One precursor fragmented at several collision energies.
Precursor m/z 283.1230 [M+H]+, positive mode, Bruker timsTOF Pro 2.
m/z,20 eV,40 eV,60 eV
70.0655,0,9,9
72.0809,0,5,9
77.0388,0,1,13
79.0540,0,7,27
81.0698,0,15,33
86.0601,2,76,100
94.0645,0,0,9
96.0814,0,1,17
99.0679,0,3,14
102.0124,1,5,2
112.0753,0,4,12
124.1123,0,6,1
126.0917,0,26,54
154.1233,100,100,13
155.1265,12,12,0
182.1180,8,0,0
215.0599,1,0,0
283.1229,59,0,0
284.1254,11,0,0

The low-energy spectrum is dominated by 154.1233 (C9H16NO+), the high-energy spectrum by 86.0601 (C4H8NO+).
Q: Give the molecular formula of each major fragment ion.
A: 154.1233 C9H16NO+, 126.0917 C7H12NO+, 112.0753 C6H10NO+, 96.0814 C6H10N+, 86.0601 C4H8NO+, 81.0698 C6H9+, 79.0540 C6H7+, 77.0388 C6H5+
Q: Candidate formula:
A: C12H18N4O2S
Q: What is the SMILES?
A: O=C(CN1CCOC(C2CCC2)C1)Nc1nncs1
